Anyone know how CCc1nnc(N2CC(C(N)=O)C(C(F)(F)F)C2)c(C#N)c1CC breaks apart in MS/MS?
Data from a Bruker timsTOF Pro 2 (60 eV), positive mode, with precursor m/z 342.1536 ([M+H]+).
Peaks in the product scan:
**LARGE (above 30% of base peak)** 78.0348 / 101.0203 / 105.0453 / 132.0564 / 146.0719 / 177.1142 / 189.1144 / 291.0860 / 307.1170
**MEDIUM (5-30%)** 89.0205 / 144.0566 / 161.0842 / 173.0828 / 202.0786 / 203.0919 / 257.1203
Ion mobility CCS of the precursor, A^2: 175.8
